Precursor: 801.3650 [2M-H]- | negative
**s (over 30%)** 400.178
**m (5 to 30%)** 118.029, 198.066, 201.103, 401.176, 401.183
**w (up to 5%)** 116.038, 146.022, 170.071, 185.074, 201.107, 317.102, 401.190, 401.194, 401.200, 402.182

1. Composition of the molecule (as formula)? C23H23N5O2
2. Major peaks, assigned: 400.178 C23H22N5O2-, 201.103 C12H13N2O-, 198.066 C11H8N3O-
3. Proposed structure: Cn1ccnc1-c1cccc(NC(=O)c2ccccc2-c2nc(C(C)(C)C)no2)c1
4. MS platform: Bruker timsTOF Pro 2
5. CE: 60 eV
6. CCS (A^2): 274.9
